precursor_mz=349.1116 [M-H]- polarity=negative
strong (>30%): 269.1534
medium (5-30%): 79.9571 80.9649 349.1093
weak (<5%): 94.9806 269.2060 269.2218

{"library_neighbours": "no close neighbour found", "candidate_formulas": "C18H22O5S (+0.2 ppm), C11H16F6N4O2 (+3.2 ppm), C9H13F3N10O2 (+3.9 ppm); 47 CHNOPSFCl formulas within 5 ppm", "formula": "C18H22O5S", "fragments": "80.9649 HO3S-, 79.9571 O3S-", "class": "Steroids and steroid derivatives / Sulfated steroids", "np_class": "Terpenoids / Steroids / Estrane steroids", "smiles": "OS(=O)(=O)Oc1ccc2c(c1)CCC1C2CCC2(C)C(=O)CCC12", "name": "Estrone sulfate", "reported_from": "Homo sapiens", "instrument": "Orbitrap ID-X", "collision_energy": "NCE 45"}
